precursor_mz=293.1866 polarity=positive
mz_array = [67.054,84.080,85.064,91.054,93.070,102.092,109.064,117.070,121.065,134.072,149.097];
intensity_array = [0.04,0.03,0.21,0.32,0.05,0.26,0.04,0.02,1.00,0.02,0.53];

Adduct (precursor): [M+H]+. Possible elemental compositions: C13H25FN2O4 (-1.8 ppm), C16H24N2O3 (+2.2 ppm), C16H24F4 (-7.2 ppm), C16H27ClF2 (+8.2 ppm), C13H28N2O3S (-9.4 ppm); 13 CHNOPSFCl formulas within 10 ppm. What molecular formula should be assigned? C16H24N2O3. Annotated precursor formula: C16H25N2O3+. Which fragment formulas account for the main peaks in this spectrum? 149.097 C10H13O+; 109.064 C7H9O+; 102.092 C5H12NO+; 91.054 C7H7+; 85.064 C5H9O+. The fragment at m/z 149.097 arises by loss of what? C6H12N2O2. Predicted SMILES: COc1ccccc1C(C)(C)NC(=O)NCC1CCCO1. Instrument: Bruker timsTOF Pro 2. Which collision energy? 40 eV. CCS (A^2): 165.4.
